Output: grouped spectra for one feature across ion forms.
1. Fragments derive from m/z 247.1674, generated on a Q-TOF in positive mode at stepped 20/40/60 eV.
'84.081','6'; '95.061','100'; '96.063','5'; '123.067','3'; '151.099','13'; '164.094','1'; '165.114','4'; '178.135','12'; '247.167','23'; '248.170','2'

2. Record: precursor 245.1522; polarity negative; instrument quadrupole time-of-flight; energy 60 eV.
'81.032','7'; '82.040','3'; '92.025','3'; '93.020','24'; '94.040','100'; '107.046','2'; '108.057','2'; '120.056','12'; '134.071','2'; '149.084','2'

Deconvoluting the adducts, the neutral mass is 246.1601 from 247.1674 as [M+H]+; 246.1595 from 245.1522 as [M-H]-.
{"formula": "C12H18N6", "fragments": "from the [M+H]+ precursor, 178.135 C10H16N3+; 165.114 C8H13N4+; 151.099 C7H11N4+; 95.061 C5H7N2+; 84.081 C5H10N+", "name": "1-[(1-methyl-1H-pyrazol-5-yl)methyl]-2-(1H-1,2,4-triazol-3-yl)piperidine", "smiles": "Cn1nccc1CN1CCCCC1c1nc[nH]n1"}
